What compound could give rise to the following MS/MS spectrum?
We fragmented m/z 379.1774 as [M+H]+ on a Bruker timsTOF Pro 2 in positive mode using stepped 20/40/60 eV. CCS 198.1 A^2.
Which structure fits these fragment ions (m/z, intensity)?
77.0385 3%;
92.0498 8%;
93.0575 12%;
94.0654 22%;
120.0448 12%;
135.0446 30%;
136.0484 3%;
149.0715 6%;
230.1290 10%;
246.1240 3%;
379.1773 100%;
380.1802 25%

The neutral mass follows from [M+H]+ as 379.1774 - 1.0073 = 378.1701 Da.
Within 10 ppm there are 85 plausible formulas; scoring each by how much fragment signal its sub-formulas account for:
C18H23FN4O4 -0.6 ppm, 81%
C14H22N10OS +0.7 ppm, 79%
C21H22N4O3 +2.5 ppm, 79%
C11H20F2N10O3 +3.5 ppm, 79%
Result: C21H22N4O3 (+2.5 ppm, RDBE 13). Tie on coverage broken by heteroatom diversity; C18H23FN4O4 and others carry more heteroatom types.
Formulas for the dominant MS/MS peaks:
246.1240 C13H16N3O2+, loss of C8H7NO
230.1290 C13H16N3O+, loss of C8H7NO2
149.0715 C8H9N2O+, loss of C13H14N2O2
120.0448 C7H6NO+, loss of C14H17N3O2
94.0654 C6H8N+, loss of C15H15N3O3
93.0575 C6H7N+, loss of C15H16N3O3
92.0498 C6H6N+, loss of C15H17N3O3
77.0385 C6H5+, loss of C15H18N4O3; phenyl
This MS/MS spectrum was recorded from COc1ccccc1-c1nc(C2CCN(C(=O)c3ccnc(C)c3)CC2)no1, which has the formula C21H22N4O3.
